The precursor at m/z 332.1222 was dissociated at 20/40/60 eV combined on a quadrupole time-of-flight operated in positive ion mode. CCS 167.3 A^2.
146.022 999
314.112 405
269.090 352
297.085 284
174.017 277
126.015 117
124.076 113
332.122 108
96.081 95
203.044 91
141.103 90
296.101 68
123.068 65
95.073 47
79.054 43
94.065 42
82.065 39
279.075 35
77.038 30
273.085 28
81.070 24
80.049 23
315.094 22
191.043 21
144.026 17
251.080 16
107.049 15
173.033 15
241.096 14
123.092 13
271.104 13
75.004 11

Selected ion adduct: [M+H]+
Formula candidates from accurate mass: C15H20F2NO3P (+0.1 ppm), C14H16F3N3O3 (+1.7 ppm), C9H23ClN5O4P (-8.1 ppm), C14H22ClN3O2S (+8.4 ppm), C10H12F3N9O (+9.8 ppm); 57 CHNOPSFCl formulas within 10 ppm
Formula: C14H16F3N3O3
Inferred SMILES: NC(=O)CC1(O)CCCN(C(=O)c2cccc(C(F)(F)F)n2)C1
Molecule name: 2-{3-hydroxy-1-[6-(trifluoromethyl)pyridine-2-carbonyl]piperidin-3-yl}acetamide
